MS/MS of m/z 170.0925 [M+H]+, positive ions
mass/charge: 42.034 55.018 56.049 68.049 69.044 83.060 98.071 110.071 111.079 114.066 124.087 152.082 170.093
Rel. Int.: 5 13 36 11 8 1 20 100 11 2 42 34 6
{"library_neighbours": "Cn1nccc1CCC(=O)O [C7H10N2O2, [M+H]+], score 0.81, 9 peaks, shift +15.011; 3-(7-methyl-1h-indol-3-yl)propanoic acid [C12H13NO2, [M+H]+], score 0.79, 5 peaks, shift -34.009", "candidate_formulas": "C7H11N3O2 (+0.6 ppm)", "formula": "C7H11N3O2", "neutral_losses": "H2O (water) to 152.082; CH2O2 (formic acid (or H2O + CO)) to 124.087; C2H4O2 (acetic acid) to 110.071", "groups": "carboxylic acid", "smiles": "Cc1nnc(CCC(=O)O)n1C", "instrument": "Orbitrap ID-X", "collision_energy": "45% (normalized)"}
